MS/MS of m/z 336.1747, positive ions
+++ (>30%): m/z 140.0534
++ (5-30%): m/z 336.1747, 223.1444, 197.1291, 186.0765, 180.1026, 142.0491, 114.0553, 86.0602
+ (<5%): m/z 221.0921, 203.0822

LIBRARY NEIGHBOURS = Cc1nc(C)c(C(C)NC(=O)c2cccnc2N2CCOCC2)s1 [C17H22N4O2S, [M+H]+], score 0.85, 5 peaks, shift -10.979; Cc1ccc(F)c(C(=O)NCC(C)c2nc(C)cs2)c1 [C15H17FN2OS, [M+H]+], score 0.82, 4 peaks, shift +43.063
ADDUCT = [M+H]+
CANDIDATE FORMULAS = C17H25N3O2S (+2.0 ppm), C19H26ClNO2 (+6.6 ppm), C11H25ClF3N5O (-7.6 ppm), C17H22FN3O3 (+8.7 ppm); 36 CHNOPSFCl formulas within 10 ppm
FORMULA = C17H25N3O2S
FRAGMENTS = 197.1291 C10H17N2O2+, 180.1026 C10H14NO2+, 140.0534 C7H10NS+
SMILES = Cc1nc(C)c(C(C)NC(=O)C2CCCN(C(=O)C3CC3)C2)s1
INSTRUMENT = Bruker timsTOF Pro 2
COLLISION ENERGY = 20 eV
CCS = 172.5
